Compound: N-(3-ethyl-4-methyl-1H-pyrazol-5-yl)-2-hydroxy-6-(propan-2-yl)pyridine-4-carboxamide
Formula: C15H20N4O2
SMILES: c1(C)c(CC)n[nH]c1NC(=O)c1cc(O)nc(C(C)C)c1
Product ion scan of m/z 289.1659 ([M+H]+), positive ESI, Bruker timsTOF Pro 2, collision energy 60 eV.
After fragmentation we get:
Moderate, 5–30 % at m/z 122.061.
Major, > 30 % at m/z 77.040	91.055	93.058	108.082	121.053	136.076	255.125.
